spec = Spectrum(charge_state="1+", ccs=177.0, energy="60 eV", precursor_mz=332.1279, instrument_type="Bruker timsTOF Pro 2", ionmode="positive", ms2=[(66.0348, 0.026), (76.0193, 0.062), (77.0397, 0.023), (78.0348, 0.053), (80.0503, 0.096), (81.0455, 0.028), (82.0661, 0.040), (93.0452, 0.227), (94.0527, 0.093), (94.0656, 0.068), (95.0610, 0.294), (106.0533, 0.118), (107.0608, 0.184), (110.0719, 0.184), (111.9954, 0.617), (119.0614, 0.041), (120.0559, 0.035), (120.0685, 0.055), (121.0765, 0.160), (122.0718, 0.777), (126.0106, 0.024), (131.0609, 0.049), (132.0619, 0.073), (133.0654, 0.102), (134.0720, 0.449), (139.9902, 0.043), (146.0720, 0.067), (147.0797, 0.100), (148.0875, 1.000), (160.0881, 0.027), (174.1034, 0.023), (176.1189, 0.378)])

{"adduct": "[M+H]+", "formula": "C16H18ClN5O", "smiles": "c1cc(C)nnc1N1CCCC(NC(=O)c2ccc(Cl)cn2)C1"}
